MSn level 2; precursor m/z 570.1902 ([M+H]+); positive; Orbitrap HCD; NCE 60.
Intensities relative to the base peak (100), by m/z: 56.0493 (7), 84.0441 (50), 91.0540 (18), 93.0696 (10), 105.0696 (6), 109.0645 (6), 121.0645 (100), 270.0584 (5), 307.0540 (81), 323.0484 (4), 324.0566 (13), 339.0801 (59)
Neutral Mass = 569.1832
Precursor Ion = C28H32N3O8S+
Fragments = 121.0645 C8H9O+; 109.0645 C7H9O+; 105.0696 C8H9+; 93.0696 C7H9+; 91.0540 C7H7+
Diagnostic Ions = 91.0540 = benzyl/tropylium
Formula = C28H31N3O8S
Rdbe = 15
Groups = carboxylic acid, methoxy, benzene ring, thiophene, pyrimidine
Smiles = COc1ccccc1C(Cn1c(=O)n(C(C)(C)C(=O)O)c(=O)c2c(C)c(-c3ncco3)sc21)OC1CCOCC1
Name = Firsocostat
